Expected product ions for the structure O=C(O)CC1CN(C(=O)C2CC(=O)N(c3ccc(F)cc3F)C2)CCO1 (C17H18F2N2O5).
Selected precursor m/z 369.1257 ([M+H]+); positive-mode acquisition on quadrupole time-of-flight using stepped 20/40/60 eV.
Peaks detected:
[85.0286,3] [C4H5O2+]
[86.0604,6] [C4H8NO+]
[95.0301,11]
[114.0283,3] [C6H4F2+]
[128.0714,13] [C6H10NO2+]
[140.0313,4] [C7H4F2N+]
[140.0718,4]
[142.0472,100] [C7H6F2N+]
[168.0653,4] [C8H10NO3+]
[182.0810,3] [C9H12NO3+]
[196.0572,8] [C10H8F2NO+]
[200.0922,6] [C9H14NO4+]
[228.0874,24] [C10H14NO5+]
[309.1046,7] [C15H15F2N2O3+]
[351.1160,8] [C17H17F2N2O4+]
[369.1268,29] [C17H19F2N2O5+]
Ion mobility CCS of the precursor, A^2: 181.9
